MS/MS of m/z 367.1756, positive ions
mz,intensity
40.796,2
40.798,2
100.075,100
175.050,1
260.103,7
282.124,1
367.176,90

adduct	[M+H]+
neutral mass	366.1692
candidate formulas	C15H31ClN4S2 (+1.2 ppm), C20H22N4O3 (-2.4 ppm), C16H18N10O (+5.0 ppm); 35 CHNOPSFCl formulas within 5 ppm
formula	C20H22N4O3
fragments	260.103 C13H14N3O3+, 100.075 C5H10NO+
diagnostic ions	100.075 = methylene-morpholinium
smiles	O=C(NCc1ccccc1)Nc1ccc2onc(CN3CCOCC3)c2c1
instrument	Orbitrap ID-X
collision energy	NCE 20
